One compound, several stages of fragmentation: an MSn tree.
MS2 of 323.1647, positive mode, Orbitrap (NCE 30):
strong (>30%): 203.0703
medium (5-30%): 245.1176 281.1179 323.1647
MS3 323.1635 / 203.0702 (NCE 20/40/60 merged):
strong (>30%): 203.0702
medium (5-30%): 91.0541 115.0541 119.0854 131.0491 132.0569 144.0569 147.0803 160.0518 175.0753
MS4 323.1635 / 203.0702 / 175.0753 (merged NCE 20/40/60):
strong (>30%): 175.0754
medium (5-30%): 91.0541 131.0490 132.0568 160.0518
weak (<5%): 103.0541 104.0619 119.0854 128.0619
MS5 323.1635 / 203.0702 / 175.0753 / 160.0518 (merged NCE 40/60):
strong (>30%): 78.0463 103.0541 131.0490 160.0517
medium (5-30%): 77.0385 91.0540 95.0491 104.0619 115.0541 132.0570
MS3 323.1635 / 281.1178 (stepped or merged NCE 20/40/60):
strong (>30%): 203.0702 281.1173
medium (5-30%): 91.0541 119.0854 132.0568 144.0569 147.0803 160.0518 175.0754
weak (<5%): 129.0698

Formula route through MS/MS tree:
C21H23O3+, minus C9H12 gives C12H11O3+, minus CO gives C11H11O2+, minus CH3 gives C10H8O2+
C21H23O3+, minus C3H6 gives C18H17O3+
{"adduct": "[M+H]+", "formula": "C21H22O3", "smiles": "Cc1c(Cc2ccccc2)c(=O)oc2c(C)c(OC(C)C)ccc12"}
